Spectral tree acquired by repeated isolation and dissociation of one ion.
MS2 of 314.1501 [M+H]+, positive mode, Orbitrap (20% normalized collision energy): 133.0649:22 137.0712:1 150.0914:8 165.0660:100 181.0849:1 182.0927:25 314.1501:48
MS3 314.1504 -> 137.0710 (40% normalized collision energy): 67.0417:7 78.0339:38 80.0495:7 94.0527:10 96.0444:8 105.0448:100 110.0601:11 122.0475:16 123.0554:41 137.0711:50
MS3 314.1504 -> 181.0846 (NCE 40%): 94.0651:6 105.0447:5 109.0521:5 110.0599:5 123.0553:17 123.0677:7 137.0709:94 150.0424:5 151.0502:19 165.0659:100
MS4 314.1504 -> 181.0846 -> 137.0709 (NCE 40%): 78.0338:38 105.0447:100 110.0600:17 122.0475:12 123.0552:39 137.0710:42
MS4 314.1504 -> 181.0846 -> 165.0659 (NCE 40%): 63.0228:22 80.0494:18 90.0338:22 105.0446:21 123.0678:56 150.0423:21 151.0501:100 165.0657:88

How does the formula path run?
C17H20N3O3+ -(C10H11NO2)-> C7H9N2O+
C17H20N3O3+ -(C9H9O)-> C8H11N3O2+ -(CH2NO)-> C7H9N2O+
C17H20N3O3+ -(C9H9O)-> C8H11N3O2+ -(H2N)-> C8H9N2O2+
Which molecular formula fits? C17H19N3O3
Structure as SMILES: c1(OC)cc(CNC(=O)NC2c3ccccc3CC2O)ccn1
